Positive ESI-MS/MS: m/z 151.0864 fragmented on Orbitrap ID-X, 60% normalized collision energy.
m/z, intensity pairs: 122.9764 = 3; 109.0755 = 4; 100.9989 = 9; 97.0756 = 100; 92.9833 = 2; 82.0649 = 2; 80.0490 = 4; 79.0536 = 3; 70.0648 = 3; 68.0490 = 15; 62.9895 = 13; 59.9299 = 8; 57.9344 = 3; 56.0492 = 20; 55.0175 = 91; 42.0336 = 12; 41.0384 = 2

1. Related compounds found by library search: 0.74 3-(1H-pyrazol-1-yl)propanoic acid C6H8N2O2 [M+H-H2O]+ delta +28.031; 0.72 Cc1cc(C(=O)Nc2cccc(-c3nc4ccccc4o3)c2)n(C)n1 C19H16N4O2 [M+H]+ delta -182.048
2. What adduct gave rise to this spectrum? [M+H-H2O]+
3. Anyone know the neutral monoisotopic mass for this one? 168.0899
4. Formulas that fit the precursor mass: C8H12N2O2 (-1.1 ppm)
5. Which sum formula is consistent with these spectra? C8H12N2O2
6. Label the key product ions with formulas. 109.0755 C6H9N2+; 97.0756 C5H9N2+; 80.0490 C5H6N+; 55.0175 C3H3O+
7. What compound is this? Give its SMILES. Cc1cc(C)n(CCC(=O)O)n1
